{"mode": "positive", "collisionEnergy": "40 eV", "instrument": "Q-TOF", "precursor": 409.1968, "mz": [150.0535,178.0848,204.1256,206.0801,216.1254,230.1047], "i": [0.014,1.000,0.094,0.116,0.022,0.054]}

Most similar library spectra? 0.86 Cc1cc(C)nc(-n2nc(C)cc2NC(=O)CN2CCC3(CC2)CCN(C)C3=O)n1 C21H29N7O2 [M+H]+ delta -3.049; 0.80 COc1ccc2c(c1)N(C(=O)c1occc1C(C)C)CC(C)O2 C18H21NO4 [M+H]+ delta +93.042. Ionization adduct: [M+H]+. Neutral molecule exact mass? 408.1885. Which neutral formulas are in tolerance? C14H29N6O6P (+2.2 ppm), C19H23F3N6O (+2.4 ppm), C16H27F3N6OS (-5.9 ppm), C17H29F5O5 (-9.8 ppm); 116 CHNOPSFCl formulas within 10 ppm. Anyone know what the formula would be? C19H23F3N6O. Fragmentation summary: 230.1047 C11H12N5O+, 206.0801 C9H11F3NO+, 178.0848 C8H11F3N+. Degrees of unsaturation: 10. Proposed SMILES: Cc1cc(C)nc(-n2nc(C)cc2NC(=O)CN2CCCC3C2C3C(F)(F)F)n1.
